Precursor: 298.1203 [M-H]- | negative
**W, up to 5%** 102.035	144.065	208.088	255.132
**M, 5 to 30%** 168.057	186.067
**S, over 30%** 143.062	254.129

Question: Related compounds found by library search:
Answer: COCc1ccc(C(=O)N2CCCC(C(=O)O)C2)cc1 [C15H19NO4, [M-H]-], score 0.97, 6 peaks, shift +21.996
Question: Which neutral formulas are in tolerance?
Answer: C16H17N3O3 (+2.0 ppm), C10H19F2N3O5 (-5.7 ppm), C10H22ClN3O5 (+9.3 ppm); 31 CHNOPSFCl formulas within 10 ppm
Question: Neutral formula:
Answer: C16H17N3O3
Question: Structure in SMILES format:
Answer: c1cccc(-c2cc(C(=O)N3CCCC(C(=O)O)C3)n[nH]2)c1
Question: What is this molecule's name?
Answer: 1-(5-phenyl-1H-pyrazole-3-carbonyl)piperidine-3-carboxylic acid
Question: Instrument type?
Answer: Bruker timsTOF Pro 2
Question: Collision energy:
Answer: 40 eV
Question: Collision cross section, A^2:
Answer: 174.0
